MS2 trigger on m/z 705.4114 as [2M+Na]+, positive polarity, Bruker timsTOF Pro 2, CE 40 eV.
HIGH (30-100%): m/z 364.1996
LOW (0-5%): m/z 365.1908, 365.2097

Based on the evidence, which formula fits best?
C20H27N3O2
